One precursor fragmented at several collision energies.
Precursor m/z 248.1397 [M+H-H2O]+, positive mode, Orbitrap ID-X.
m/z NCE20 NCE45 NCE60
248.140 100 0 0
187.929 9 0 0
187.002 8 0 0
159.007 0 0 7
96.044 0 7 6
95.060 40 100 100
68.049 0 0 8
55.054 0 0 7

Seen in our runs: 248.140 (C13H18N3O2+) tops the low-energy scan, 95.060 (C5H7N2+) tops the high-energy scan.
formula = C13H19N3O3
class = Organoheterocyclic compounds > Pyridines and derivatives
smiles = N(C(=O)CCCCCCC(=O)NO)c1cccnc1
name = pyroxamide
